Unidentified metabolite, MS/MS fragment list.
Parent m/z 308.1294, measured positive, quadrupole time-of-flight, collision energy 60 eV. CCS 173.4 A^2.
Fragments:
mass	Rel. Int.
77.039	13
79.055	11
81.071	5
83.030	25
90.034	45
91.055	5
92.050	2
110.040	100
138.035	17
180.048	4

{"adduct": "[M+H]+", "formula": "C16H18FNO4", "smiles": "CC(=O)Nc1cc(C(=O)OC2(C3CCOC3)CC2)ccc1F", "name": "1-(oxolan-3-yl)cyclopropyl 3-acetamido-4-fluorobenzoate"}
